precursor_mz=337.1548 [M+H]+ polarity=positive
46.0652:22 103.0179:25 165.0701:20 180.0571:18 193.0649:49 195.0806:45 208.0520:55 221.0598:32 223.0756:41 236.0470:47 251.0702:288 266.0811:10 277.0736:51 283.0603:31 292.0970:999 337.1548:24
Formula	C20H20N2O3
Smiles	COc1ccc2occ(C(=O)c3ccc(N=C(C)N(C)C)cc3)c2c1
Instrument	Orbitrap ID-X
Collision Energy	NCE 45%
